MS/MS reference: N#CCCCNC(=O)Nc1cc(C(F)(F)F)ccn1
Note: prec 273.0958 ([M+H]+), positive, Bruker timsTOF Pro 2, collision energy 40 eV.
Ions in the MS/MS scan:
68.050 [5] C4H6N+
85.076 [11] C4H9N2+
126.016 [5]
146.022 [47] C6H3F3N+
163.048 [100] C6H6F3N2+
189.027 [22] C7H4F3N2O+
CCS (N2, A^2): 155.3
